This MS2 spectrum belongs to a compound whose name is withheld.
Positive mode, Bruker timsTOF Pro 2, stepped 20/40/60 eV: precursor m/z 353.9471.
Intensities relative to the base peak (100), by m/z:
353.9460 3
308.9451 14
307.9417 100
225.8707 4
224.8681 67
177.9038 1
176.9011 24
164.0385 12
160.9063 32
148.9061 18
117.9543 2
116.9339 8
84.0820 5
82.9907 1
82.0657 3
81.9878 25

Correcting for [M+H]+, the parent compound comes out at 353.9471 - 1.0073 = 352.9398 Da.
Allowing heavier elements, C10H12BrNO4S2 fits at +2.0 ppm (RDBE 5).
Fragment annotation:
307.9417 C9H11BrNO2S2+, loss of formic acid (or H2O + CO) (CH2O2)
224.8681 C4H2BrO2S2+, loss of C6H11NO2
164.0385 C5H10NO3S+, loss of C5H3BrOS
160.9063 C4H2BrS+, loss of C6H11NO4S
84.0820 C5H10N+, loss of C5H3BrO4S2
82.0657 C5H8N+, loss of C5H5BrO4S2
81.9878 C4H2S+, loss of C6H11BrNO4S
Result: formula C10H12BrNO4S2, SMILES CC1CCC(C(=O)O)N1S(=O)(=O)c1sccc1Br
